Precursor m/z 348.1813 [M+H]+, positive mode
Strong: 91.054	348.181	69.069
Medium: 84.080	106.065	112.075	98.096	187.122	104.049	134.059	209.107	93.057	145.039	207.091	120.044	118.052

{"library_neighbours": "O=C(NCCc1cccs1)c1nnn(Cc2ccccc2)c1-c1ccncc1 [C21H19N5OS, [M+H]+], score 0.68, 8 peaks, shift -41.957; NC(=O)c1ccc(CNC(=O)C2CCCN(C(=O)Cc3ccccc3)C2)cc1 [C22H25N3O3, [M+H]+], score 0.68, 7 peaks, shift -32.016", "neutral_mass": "347.1746", "candidate_formulas": "C20H21N5O (-1.7 ppm), C17H27F2NO2S (+2.8 ppm), C14H26ClN5O3 (+4.6 ppm); 20 CHNOPSFCl formulas within 5 ppm", "formula": "C20H21N5O", "fragments": "91.054 C7H7+; 84.080 C5H10N+; 69.069 C5H9+", "rdbe": "13", "groups": "amide; benzene ring; pyridine; piperidine", "smiles": "O=C(c1nnn(Cc2ccccc2)c1-c1ccncc1)N1CCCCC1", "instrument": "Orbitrap ID-X", "collision_energy": "NCE 45"}
